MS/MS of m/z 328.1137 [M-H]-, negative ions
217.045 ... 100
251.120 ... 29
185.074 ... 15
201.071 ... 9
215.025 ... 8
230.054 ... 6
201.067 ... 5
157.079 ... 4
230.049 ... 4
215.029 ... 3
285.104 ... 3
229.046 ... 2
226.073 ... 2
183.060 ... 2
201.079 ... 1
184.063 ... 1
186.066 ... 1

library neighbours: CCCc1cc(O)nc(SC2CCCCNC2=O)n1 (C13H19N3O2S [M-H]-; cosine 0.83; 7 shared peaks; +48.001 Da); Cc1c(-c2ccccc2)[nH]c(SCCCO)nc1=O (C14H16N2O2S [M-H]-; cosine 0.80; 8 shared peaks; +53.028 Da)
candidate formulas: C13H22ClF2NO4 (+1.3 ppm), C25H15N (+1.6 ppm), C17H19N3O2S (+3.6 ppm), C16H21ClFNO3 (+4.8 ppm); 51 CHNOPSFCl formulas within 10 ppm
formula: C17H19N3O2S
fragments: 230.054 C12H10N2OS-, 217.045 C11H9N2OS-, 215.029 C11H7N2OS-, 185.074 C11H9N2O-
groups: lactam, thioether, benzene ring, pyrimidine
smiles: Cc1c(-c2ccccc2)[nH]c(SC2CCCCNC2=O)nc1=O
instrument: Bruker timsTOF Pro 2
collision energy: 40 eV
ccs: 185.6
